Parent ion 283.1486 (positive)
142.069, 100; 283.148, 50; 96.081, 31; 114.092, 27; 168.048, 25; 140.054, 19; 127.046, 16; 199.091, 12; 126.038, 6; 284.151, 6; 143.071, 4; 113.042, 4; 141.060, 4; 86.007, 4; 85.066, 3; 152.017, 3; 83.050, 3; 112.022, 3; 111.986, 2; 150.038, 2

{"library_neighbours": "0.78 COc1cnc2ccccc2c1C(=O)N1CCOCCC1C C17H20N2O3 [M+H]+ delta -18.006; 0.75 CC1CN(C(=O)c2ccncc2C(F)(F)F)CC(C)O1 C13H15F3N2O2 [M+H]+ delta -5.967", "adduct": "[M+H]+", "candidate_formulas": "C22H18 (+1.7 ppm), C14H22N2O2S (+4.0 ppm), C9H23ClN6S (+7.0 ppm), C9H20F2N6S (-8.9 ppm); 22 CHNOPSFCl formulas within 10 ppm", "formula": "C14H22N2O2S", "fragments": "142.069 C7H12NS+, 114.092 C6H12NO+, 96.081 C6H10N+", "groups": "amide, alcohol, thiazole", "smiles": "CN(C(=O)c1scnc1C(C)(C)C)C1CCCC1O", "name": "4-tert-butyl-N-[(1R,2R)-2-hydroxycyclopentyl]-N-methyl-1,3-thiazole-5-carboxamide", "instrument": "Bruker timsTOF Pro 2", "collision_energy": "40 eV"}
